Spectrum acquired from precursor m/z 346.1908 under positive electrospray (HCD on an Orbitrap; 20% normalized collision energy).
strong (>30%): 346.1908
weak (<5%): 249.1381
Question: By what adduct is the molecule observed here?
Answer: [M+H]+
Question: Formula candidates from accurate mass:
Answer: C22H23N3O (-1.7 ppm), C9H28ClN9OS (+2.7 ppm), C9H22F3N9O2 (-3.9 ppm); 16 CHNOPSFCl formulas within 5 ppm
Question: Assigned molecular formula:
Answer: C22H23N3O
Question: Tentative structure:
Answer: Cc1ccccc1Cn1cc(-c2ccncc2)cc1C(=O)NCC1CC1
Question: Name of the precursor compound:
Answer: N-(CYCLOPROPYLMETHYL)-1-[(2-METHYLPHENYL)METHYL]-4-(PYRIDIN-4-YL)-1H-PYRROLE-2-CARBOXAMIDE
